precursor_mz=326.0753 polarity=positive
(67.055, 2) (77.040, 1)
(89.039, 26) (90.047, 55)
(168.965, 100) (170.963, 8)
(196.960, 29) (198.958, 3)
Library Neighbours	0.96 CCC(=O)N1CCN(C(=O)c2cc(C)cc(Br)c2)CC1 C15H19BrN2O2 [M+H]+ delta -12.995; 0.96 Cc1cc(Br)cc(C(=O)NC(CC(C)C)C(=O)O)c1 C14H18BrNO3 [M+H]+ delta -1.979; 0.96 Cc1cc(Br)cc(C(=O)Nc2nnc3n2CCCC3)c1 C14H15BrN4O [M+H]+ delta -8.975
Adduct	[M+H]+
Neutral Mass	325.0677
Formula	C15H20BrNO2
Fragments	196.960 C8H6BrO+; 168.965 C7H6Br+; 90.047 C7H6+; 89.039 C7H5+
Smiles	Cc1cc(Br)cc(C(=O)N2CCCC2CC(C)O)c1
Name	1-[1-(3-bromo-5-methylbenzoyl)pyrrolidin-2-yl]propan-2-ol
Instrument	Bruker timsTOF Pro 2
Collision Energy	60 eV
Ccs	241.3
